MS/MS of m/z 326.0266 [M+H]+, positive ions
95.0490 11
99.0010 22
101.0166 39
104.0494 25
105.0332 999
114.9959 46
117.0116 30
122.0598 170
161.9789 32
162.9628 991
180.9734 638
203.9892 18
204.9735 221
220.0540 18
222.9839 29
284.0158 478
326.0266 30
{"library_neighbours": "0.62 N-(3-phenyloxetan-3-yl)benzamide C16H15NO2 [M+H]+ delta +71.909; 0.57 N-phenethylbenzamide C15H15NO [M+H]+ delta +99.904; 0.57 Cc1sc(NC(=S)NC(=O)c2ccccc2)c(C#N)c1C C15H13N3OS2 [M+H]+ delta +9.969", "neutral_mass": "325.0191", "candidate_formulas": "C12H11N3O4S2 (+0.7 ppm), C13H10ClFN3O2P (+3.1 ppm), C13H7N7S2 (-3.4 ppm), C10H16NO5PS2 (-4.4 ppm); 43 CHNOPSFCl formulas within 5 ppm", "formula": "C12H11N3O4S2", "instrument": "Orbitrap ID-X", "collision_energy": "NCE 30%"}
